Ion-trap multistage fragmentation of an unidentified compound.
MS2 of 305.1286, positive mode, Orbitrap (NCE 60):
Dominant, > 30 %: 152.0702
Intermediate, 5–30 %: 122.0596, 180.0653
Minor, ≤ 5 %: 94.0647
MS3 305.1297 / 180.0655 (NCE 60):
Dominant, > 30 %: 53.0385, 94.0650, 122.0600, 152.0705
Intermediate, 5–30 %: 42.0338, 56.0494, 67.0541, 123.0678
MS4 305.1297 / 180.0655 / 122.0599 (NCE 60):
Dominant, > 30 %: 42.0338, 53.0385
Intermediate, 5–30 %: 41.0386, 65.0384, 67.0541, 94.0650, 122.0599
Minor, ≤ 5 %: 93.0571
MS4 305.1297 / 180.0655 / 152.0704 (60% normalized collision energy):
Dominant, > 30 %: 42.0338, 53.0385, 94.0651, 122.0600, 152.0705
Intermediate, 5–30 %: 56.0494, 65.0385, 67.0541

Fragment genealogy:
C16H18FN2O3+, minus C7H8FN gives C9H10NO3+, minus C2H2O2 gives C7H8NO+
C16H18FN2O3+, minus C7H8FN gives C9H10NO3+, minus CO gives C8H10NO2+
Which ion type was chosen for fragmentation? [M+H]+. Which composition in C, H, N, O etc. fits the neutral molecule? C16H17FN2O3. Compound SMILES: Cc1c(OCC(=O)NCc2ccccc2F)c(=O)ccn1C.
